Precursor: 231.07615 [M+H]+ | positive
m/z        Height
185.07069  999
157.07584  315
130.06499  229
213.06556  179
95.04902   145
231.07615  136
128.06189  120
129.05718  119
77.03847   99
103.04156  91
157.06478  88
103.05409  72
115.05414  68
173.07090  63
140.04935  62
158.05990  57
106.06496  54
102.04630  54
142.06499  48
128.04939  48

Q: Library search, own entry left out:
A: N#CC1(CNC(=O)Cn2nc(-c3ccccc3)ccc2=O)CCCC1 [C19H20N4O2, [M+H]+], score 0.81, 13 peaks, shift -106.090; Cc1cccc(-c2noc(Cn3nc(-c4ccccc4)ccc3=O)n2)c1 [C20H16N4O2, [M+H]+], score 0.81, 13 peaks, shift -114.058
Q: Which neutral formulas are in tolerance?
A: C12H10N2O3 (-1.2 ppm), C8H14F3O2P (+2.3 ppm), C7H10F4N2O2 (+4.5 ppm); 8 CHNOPSFCl formulas within 5 ppm
Q: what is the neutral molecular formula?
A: C12H10N2O3
Q: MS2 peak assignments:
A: 213.06556 C12H9N2O2+; 185.07069 C11H9N2O+; 157.07584 C10H9N2+
Q: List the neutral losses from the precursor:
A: H2O (water) to 213.06556, CH2O2 (formic acid (or H2O + CO)) to 185.07069
Q: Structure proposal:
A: O=C(O)Cn1nc(-c2ccccc2)ccc1=O
Q: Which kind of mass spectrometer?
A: Orbitrap ID-X, MSn scans merged into one pseudo-MS2
Q: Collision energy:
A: NCE 15/20/30/40/60 merged
